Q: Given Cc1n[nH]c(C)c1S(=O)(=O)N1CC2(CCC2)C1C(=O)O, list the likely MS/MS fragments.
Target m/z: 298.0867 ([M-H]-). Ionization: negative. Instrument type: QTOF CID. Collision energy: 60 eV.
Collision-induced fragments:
158.0153;7 "C5H6N2O2S-"
140.0718;3 "C7H10NO2-"
122.0726;3
111.0445;3 "C6H7O2-"
110.0472;9
95.0606;100 "C5H7N2-"
94.0529;65
77.9650;19 "NO2S-"
63.9611;2 "O2S-"
Collision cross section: 171.6
